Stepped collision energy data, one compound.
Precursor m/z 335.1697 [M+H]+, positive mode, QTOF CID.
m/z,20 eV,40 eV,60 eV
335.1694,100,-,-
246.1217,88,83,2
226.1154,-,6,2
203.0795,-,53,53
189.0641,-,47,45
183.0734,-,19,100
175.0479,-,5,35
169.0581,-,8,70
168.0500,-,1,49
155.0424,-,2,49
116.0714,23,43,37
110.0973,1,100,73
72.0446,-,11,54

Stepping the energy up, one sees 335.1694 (C14H22F3N4O2+) lose its lead to 183.0734 (C9H9F2N2+).
1. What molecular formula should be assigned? C14H21F3N4O2
2. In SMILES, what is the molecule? CN(C)C(=O)OCCN1CCC(c2nc(C(F)(F)F)c[nH]2)CC1
